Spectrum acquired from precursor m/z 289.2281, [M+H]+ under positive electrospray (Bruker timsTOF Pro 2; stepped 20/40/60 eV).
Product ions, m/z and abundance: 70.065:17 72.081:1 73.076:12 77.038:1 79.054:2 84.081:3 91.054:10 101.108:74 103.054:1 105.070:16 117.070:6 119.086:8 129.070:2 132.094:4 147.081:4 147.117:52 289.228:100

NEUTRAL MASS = 288.2202
PRECURSOR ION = C18H29N2O+
FRAGMENTS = 147.117 C11H15+; 105.070 C8H9+; 101.108 C5H13N2+; 73.076 C3H9N2+; 70.065 C4H8N+
DIAGNOSTIC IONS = 91.054 = benzyl/tropylium; 70.065 = pyrrolinium (proline/pyrrolidine immonium)
FORMULA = C18H28N2O
RDBE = 6
GROUPS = amide, secondary amine, benzene ring, pyrrolidine
SMILES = CC(C)c1ccc(C(C)CC(=O)N(C)C2CCNC2)cc1
NAME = N-methyl-3-[4-(propan-2-yl)phenyl]-N-(pyrrolidin-3-yl)butanamide
